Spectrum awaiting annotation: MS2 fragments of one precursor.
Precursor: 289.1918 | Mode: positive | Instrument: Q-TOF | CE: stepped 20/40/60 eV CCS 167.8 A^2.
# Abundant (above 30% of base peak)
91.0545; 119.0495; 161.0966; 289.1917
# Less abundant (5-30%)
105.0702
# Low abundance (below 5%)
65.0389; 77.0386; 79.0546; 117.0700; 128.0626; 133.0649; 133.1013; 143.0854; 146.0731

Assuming [M+H]+, what neutral mass results? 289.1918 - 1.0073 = 288.1845 Da.
10 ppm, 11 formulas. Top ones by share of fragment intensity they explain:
C17H24N2O2 +2.6 ppm, 99%
C12H25ClN6 +5.6 ppm, 53%
C10H21FN8O +7.9 ppm, 77%
Preferred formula C17H24N2O2 -- +2.6 ppm, RDBE 7, strongest fragment support.
Interpretation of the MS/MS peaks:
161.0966 C11H13O+, loss of C6H12N2O
119.0495 C8H7O+, loss of C9H18N2O
105.0702 C8H9+, loss of C9H16N2O2
91.0545 C7H7+, loss of C10H18N2O2; benzyl/tropylium
Structural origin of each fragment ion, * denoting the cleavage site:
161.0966 *Cc1cccc2c1OC(C)(C)C2
Which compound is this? 1-[(2,2-dimethyl-2,3-dihydro-1-benzofuran-7-yl)methyl]piperidine-3-carboxamide, C17H24N2O2, SMILES CC1(C)Cc2cccc(CN3CCCC(C(N)=O)C3)c2O1.
